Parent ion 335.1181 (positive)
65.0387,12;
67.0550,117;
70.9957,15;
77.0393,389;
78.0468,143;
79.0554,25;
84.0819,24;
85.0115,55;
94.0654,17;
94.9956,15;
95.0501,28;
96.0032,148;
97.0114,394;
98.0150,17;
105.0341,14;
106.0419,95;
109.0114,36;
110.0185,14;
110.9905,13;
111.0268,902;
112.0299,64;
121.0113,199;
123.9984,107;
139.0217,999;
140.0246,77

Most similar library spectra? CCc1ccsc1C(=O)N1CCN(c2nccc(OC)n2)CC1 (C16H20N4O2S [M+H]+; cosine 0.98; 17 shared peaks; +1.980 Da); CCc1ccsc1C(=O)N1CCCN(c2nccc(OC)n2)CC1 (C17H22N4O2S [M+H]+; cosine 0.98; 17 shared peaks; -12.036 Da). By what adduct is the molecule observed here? [M+H]+. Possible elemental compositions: C10H21F3N4OS2 (-0.2 ppm), C15H18N4O3S (+2.6 ppm), C13H20FN2O5P (+4.3 ppm), C14H20ClF5O (-4.4 ppm), C10H18F4N4O2S (+6.5 ppm); 79 CHNOPSFCl formulas within 10 ppm. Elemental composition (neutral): C15H18N4O3S. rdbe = 9. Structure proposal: CCc1ccsc1C(=O)N1CCCC(n2cc(C(=O)O)nn2)C1. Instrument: Bruker timsTOF Pro 2. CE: 60 eV. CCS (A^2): 176.8.
